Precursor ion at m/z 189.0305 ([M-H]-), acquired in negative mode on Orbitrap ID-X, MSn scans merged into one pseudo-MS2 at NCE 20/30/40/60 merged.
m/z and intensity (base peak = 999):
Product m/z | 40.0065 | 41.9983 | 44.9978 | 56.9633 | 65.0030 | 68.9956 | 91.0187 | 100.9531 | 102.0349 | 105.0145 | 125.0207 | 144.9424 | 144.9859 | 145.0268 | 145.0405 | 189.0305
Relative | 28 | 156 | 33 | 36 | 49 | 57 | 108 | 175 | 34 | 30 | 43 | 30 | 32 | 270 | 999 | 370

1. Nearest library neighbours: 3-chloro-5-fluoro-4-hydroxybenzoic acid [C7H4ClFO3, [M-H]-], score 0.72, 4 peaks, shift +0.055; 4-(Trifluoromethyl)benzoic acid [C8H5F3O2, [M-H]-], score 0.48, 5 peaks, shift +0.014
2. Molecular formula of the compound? C9H6N2O3
3. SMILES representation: O=C(O)c1ccc(-c2ncno2)cc1
